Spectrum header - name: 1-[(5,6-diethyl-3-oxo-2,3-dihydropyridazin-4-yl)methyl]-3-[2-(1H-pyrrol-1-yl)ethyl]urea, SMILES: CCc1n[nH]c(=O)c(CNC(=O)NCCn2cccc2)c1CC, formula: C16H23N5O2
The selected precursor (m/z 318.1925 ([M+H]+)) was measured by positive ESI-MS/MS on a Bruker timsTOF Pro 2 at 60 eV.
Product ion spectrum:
165.103 53 C9H13N2O+
163.087 7 C9H11N2O+
150.078 9
149.071 19 C8H9N2O+
137.108 100 C8H13N2+
122.084 6 C7H10N2+
109.077 51 C6H9N2+
95.049 11
94.065 22 C6H8N+
92.050 12 C6H6N+
82.065 13 C5H8N+
80.050 8 C5H6N+
Collision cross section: 171.1
